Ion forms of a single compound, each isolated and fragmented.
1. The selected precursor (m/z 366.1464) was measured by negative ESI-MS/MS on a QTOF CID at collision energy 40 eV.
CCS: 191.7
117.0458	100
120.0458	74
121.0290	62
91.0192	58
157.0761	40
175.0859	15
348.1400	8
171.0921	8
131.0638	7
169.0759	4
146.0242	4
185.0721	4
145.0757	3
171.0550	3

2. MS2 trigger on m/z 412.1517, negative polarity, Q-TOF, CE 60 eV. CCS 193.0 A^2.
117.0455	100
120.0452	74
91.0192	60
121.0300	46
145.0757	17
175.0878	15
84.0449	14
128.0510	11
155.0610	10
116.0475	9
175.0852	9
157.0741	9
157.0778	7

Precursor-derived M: 367.1537 from 366.1464 as [M-H]-; 367.1535 from 412.1517 as [M+HCOO]-.
Question: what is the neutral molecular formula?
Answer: C20H21N3O4
Question: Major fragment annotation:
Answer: from the [M+HCOO]- precursor, 145.0757 C9H9N2-, 121.0300 C7H5O2-, 120.0452 C7H6NO-, 117.0455 C7H5N2-, 91.0192 C6H3O-
Question: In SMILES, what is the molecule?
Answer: O=C(CNc1ccccc1N1CCCC1=O)NCc1ccc2c(c1)OCO2
